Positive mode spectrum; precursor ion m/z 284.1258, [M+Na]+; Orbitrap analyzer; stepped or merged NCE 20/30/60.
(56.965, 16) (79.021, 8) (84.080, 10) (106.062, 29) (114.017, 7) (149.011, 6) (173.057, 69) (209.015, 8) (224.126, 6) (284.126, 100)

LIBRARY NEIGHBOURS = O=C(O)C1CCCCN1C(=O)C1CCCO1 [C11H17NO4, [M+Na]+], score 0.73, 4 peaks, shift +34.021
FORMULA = C15H19NO3
FRAGMENTS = 106.062 C5H9NNa+; 84.080 C5H10N+
SMILES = Cc1cc(C)cc(C(=O)N2CCCCC2C(=O)O)c1
NAME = 1-(3,5-DIMETHYLBENZOYL)PIPERIDINE-2-CARBOXYLIC ACID
